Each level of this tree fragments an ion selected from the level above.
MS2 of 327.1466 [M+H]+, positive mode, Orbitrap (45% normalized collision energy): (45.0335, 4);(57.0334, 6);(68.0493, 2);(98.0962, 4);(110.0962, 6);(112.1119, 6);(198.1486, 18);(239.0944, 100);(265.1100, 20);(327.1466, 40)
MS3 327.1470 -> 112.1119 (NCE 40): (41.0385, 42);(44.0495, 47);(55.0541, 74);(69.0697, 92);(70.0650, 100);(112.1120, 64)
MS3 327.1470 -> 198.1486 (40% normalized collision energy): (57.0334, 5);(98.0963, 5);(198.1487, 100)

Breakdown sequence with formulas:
C16H24ClN2O3+ -(C9H10ClNO3)-> C7H14N+
C16H24ClN2O3+ -(C5H4ClNO)-> C11H20NO2+
FORMULA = C16H23ClN2O3
SMILES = Clc1cnccc1OCC1CCN(CC2COCCO2)CC1
NAME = 3-chloro-4-({1-[(1,4-dioxan-2-yl)methyl]piperidin-4-yl}methoxy)pyridine
